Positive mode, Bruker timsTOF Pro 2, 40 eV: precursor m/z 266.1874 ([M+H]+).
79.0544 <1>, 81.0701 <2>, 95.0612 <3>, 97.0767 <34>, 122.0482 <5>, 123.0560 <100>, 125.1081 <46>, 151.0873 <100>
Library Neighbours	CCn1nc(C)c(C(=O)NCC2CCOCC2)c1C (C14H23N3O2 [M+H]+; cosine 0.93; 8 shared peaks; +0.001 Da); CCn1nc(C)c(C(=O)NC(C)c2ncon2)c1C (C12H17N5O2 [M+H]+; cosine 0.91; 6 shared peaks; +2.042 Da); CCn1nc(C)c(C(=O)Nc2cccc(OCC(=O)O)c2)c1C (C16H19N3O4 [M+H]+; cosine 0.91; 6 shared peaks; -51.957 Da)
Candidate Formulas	C11H24FN3O3 (-0.2 ppm), C13H28ClNO2 (-2.8 ppm), C14H23N3O2 (+4.1 ppm), C9H21F2N7 (-9.5 ppm), C7H20FN9O (+10.0 ppm); 9 CHNOPSFCl formulas within 10 ppm
Formula	C14H23N3O2
Precursor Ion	C14H24N3O2+
Rdbe	5
Smiles	CCn1nc(C)c(C(=O)NCC2CCCOC2)c1C
